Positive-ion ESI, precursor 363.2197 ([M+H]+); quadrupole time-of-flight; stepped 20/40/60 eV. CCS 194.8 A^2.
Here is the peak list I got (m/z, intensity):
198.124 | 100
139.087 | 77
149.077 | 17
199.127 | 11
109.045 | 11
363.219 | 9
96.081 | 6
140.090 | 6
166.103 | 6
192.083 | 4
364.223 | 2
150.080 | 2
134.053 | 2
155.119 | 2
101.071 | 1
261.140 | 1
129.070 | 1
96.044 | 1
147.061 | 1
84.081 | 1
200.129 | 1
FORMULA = C19H27FN4O2
SMILES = CNC(=O)CN1CCC(NC(=O)N2CCC(c3ccc(F)cc3)C2)CC1
NAME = 3-(4-fluorophenyl)-N-{1-[(methylcarbamoyl)methyl]piperidin-4-yl}pyrrolidine-1-carboxamide
